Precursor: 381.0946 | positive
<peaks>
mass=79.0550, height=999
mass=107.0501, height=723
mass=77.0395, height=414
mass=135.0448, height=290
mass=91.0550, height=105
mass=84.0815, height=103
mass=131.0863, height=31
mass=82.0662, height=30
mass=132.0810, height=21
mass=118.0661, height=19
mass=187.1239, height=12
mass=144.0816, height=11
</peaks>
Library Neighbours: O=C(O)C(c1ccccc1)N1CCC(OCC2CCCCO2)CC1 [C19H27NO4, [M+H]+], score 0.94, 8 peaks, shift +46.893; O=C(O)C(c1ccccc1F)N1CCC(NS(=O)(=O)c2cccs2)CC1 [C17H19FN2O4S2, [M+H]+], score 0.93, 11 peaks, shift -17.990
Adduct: [M+H]+
Neutral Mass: 380.0864
Candidate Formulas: C17H20N2O4S2 (+2.3 ppm), C17H21ClN4S2 (-6.0 ppm), C11H25ClN2O6S2 (+8.1 ppm); 175 CHNOPSFCl formulas within 10 ppm
Formula: C17H20N2O4S2
Smiles: O=C(O)C(c1ccccc1)N1CCC(NS(=O)(=O)c2cccs2)CC1
Instrument: Bruker timsTOF Pro 2
Collision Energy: 60 eV
Ccs: 183.8
